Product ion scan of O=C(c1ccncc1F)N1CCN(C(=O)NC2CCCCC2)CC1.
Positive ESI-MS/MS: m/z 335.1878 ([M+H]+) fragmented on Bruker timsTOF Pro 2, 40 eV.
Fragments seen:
83.0868:3 85.0773:7 96.0252:7 98.0407:26 113.0721:5 124.0198:100 167.0623:57 190.0981:4 193.0785:20 210.1044:45 236.0847:6
